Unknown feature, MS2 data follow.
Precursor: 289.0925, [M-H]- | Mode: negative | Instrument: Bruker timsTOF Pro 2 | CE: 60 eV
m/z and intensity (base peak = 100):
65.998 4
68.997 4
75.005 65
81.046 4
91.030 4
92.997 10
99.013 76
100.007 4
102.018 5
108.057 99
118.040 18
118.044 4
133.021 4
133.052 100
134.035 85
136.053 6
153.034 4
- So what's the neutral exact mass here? 290.0991
- Elemental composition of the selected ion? C11H12F3N4O2-
- Annotate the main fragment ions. 134.035 C6H4N3O-; 133.052 C6H5N4-; 118.040 C6H4N3-; 108.057 C5H6N3-; 92.997 C3F3-; 91.030 C5H3N2-; 75.005 C3HF2-; 65.998 C3NO-
- Annotate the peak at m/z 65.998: C3NO-
- From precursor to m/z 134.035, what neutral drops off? C5H8F3NO
- Empirical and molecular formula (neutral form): C11H13F3N4O2
- Index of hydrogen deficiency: 6
- Structural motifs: methoxy, urea, trifluoromethyl
- Proposed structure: n1nccc(NC(=O)N2CC(OC)(C(F)(F)F)C2)c1C
